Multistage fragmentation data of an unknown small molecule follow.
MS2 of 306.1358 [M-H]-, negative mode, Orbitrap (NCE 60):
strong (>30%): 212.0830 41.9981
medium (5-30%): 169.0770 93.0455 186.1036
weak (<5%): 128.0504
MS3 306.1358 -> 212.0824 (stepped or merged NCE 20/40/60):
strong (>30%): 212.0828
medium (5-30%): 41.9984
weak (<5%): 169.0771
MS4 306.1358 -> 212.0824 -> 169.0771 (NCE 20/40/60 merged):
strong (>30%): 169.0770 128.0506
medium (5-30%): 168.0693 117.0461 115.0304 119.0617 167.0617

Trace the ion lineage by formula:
C17H16N5O- -(C5H6N2)-> C12H10N3O- -(CHNO)-> C11H9N2-
{"formula": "C17H17N5O", "smiles": "Cc1cnc(C(=O)Nc2cccc(-c3nc(C)c(C)[nH]3)c2)cn1"}
